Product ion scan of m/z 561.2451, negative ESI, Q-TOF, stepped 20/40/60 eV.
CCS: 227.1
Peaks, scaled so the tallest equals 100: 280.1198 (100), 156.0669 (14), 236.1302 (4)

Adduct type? [2M-H]-
Which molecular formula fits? C14H19NO5
Annotated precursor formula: C28H37N2O10-
Structural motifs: carboxylic acid; amide; pyrrolidine
Canonical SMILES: O=C(O)C1CC2OCCC2N1C(=O)C1CC2CCC1O2
